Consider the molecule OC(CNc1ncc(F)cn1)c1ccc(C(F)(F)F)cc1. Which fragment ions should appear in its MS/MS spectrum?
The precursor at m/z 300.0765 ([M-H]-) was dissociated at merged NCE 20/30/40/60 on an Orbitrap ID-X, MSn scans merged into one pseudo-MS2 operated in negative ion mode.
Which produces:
strong (>30%): 154.042 [C6H5FN3O-] 155.031 [C8H5F2O-] 175.037 [C8H6F3O-] 300.076 [C13H10F4N3O-]
medium (5-30%): 41.998 50.003 65.014 70.010 87.024 [C7H3-] 92.025 [C4H2N3-] 97.021 [C4H2FN2-] 105.035 [C7H5O-] 107.030 [C7H4F-] 112.032 [C4H3FN3-] 134.036 [C6H4N3O-] 145.027 [C7H4F3-] 174.029
weak (<5%): 85.021 152.026 189.016
